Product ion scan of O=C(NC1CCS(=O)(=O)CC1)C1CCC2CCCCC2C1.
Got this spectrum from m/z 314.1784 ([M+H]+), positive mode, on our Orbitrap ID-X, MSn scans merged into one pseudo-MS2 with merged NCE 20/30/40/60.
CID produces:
BIG PEAKS (over 30%): [137.132	95.085	81.070]
MID-SIZE PEAKS (5 to 30%): [314.178	165.127	150.058	79.054	69.070	67.054	55.054	53.039	41.039]
SMALL PEAKS (up to 5%): [182.092	133.032	65.039]
